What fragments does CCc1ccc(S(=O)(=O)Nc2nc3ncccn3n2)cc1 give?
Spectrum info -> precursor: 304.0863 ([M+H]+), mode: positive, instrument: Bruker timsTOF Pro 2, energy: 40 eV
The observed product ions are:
Peak	MZ	Abund [%]
1	105.070	14
2	128.050	12
3	135.054	100
4	145.076	10
5	209.070	7
6	210.077	7
7	238.110	9
